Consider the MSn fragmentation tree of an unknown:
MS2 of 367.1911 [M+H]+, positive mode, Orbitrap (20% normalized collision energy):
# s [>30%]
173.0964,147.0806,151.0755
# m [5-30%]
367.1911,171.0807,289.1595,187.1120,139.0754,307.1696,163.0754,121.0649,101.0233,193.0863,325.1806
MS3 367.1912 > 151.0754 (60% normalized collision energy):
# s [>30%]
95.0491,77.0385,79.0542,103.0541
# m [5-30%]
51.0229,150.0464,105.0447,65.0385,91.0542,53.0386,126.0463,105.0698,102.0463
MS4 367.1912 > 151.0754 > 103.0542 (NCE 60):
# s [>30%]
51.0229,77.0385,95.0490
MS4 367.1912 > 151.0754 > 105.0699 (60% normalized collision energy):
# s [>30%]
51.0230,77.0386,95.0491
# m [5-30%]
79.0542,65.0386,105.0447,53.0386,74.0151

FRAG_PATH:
C23H27O4+ -(C14H16O2)-> C9H11O2+ -(CH4O2)-> C8H7+
C23H27O4+ -(C14H16O2)-> C9H11O2+ -(CH2O2)-> C8H9+
{"formula": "C23H26O4", "smiles": "CC(=O)OCC(=O)C1=CCC2C3CCC4=CC(=O)C=CC4(C)C3=CCC12C"}
